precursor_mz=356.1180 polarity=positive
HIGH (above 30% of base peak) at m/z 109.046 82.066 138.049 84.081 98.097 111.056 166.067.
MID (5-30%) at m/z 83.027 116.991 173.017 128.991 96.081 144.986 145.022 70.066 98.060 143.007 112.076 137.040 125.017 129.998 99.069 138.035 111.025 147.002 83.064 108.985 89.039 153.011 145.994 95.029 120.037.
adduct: [M+H]+
formula: C16H19ClFN3O3
precursor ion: C16H20ClFN3O3+
fragments: 173.017 C8H7ClFO+; 166.067 C9H9FNO+; 128.991 C6H3ClF+; 116.991 C5H3ClF+; 109.046 C7H6F+; 98.097 C6H12N+; 84.081 C5H10N+; 82.066 C5H8N+
diagnostic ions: 109.046 = fluorobenzyl
smiles: Cc1noc(C2CN(CCOc3ccc(F)cc3Cl)CC(C)O2)n1
instrument: Bruker timsTOF Pro 2
collision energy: 60 eV
ccs: 183.4
